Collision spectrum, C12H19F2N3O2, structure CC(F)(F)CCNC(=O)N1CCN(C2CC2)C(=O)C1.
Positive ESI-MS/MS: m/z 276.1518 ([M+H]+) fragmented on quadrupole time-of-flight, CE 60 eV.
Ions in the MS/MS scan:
Strong: 139.0870 [C7H11N2O+]	84.0813 [C5H10N+]	84.0690 [C4H8N2+]	83.0611 [C4H7N2+]
Medium: 111.0926 [C6H11N2+]	96.0691 [C5H8N2+]	82.0654 [C5H8N+]	70.0665 [C4H8N+]
